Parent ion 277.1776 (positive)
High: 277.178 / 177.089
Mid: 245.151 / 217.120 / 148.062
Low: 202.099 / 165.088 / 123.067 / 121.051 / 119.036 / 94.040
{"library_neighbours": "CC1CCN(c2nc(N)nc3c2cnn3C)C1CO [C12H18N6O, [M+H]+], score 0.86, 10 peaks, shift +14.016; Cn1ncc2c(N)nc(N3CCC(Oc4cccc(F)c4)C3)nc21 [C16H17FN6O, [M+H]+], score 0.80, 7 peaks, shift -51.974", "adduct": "[M+H]+", "candidate_formulas": "C13H20N6O (+1.7 ppm), C10H21FN6O2 (-2.5 ppm), C11H25N4O2P (-4.3 ppm), C18H22F2 (+4.9 ppm), C8H20F4N6 (+6.4 ppm); 12 CHNOPSFCl formulas within 10 ppm", "formula": "C13H20N6O", "precursor_ion": "C13H21N6O+", "fragments": "217.120 C10H13N6+, 177.089 C7H9N6+, 148.062 C6H6N5+", "smiles": "O(C)CC1(C)CCN(c2nc(N)nc3c2cnn3C)C1", "name": "4-[3-(methoxymethyl)-3-methylpyrrolidin-1-yl]-1-methyl-1H-pyrazolo[3,4-d]pyrimidin-6-amine", "instrument": "Bruker timsTOF Pro 2", "collision_energy": "20/40/60 eV combined", "ccs": "165.6"}
